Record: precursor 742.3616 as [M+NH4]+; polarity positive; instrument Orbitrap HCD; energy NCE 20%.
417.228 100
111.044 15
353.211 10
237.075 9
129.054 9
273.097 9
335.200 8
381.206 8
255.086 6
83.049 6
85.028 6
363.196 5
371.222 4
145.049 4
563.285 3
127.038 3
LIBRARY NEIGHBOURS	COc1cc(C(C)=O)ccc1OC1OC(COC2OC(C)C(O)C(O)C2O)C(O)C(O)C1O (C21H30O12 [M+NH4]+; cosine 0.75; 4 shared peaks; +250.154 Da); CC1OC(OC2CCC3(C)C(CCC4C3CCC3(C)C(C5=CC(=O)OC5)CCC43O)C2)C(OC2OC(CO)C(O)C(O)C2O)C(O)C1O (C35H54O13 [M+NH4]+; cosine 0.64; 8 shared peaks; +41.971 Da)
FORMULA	C36H52O15
FRAGMENTS	417.228 C24H33O6+; 353.211 C23H29O3+; 237.075 C12H13O5+; 129.054 C6H9O3+; 111.044 C6H7O2+
NP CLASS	Terpenoids / Steroids / Bufadienolides
SMILES	OCC1OC(OC2C(C)OC(OC3CCC4(C=O)C5CCC6(C)C(c7ccc(=O)oc7)CCC6(O)C5CCC4(O)C3)C(O)C2O)C(O)C(O)C1O
NAME	Hellebrin
